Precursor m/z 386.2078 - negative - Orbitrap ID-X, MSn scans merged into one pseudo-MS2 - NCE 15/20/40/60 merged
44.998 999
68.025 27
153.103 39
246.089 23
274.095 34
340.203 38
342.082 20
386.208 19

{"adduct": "[M+HCOO]-", "formula": "C20H27N3O2", "precursor_ion": "C21H28N3O4-", "fragments": "340.203 C20H26N3O2-; 153.103 C8H13N2O-", "smiles": "CC1(CNC(=O)N2CC(=O)NC3CCCCC32)Cc2ccccc2C1"}
